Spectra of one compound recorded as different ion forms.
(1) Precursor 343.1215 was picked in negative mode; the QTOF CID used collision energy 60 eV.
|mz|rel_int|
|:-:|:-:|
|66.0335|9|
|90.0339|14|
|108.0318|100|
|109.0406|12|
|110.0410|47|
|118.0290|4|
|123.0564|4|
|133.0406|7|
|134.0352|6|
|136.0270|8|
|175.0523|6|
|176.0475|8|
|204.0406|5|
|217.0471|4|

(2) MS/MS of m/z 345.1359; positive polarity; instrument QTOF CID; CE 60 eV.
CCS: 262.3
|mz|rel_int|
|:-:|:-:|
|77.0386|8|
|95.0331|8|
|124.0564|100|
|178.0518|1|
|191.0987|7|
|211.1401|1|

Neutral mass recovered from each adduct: 344.1288 from 343.1215 as [M-H]-, 344.1286 from 345.1359 as [M+H]+.
{"formula": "C17H17FN4O3", "fragments": "from the [M+H]+ precursor, 191.0987 C11H12FN2+; 124.0564 C7H7FN+; 77.0386 C6H5+", "smiles": "N1(c2ccccc2F)CCC(N(C)C(=O)c2cc(C(N)=O)c[nH]2)C1=O", "name": "N2-[1-(2-fluorophenyl)-2-oxopyrrolidin-3-yl]-N2-methyl-1H-pyrrole-2,4-dicarboxamide"}
